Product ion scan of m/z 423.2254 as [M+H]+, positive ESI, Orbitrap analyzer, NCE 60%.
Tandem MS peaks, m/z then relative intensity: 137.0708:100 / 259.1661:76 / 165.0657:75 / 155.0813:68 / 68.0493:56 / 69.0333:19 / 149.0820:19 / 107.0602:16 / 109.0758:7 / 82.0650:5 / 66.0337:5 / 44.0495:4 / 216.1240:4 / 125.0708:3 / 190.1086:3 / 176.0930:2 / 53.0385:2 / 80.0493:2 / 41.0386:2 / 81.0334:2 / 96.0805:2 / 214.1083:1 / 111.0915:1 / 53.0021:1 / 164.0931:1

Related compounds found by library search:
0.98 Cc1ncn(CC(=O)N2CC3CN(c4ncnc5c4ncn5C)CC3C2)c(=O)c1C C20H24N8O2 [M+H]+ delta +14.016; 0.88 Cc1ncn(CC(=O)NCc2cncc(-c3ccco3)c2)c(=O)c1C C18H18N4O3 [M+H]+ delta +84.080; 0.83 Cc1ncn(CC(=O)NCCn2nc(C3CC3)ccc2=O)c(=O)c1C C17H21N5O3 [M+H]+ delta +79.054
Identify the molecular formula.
C21H26N8O2
Annotated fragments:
259.1661 C13H19N6+, 165.0657 C8H9N2O2+, 137.0708 C7H9N2O+
Resolved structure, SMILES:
CCc1nnc2ccc(N3CC4CN(C(=O)Cn5cnc(C)c(C)c5=O)CC4C3)nn12
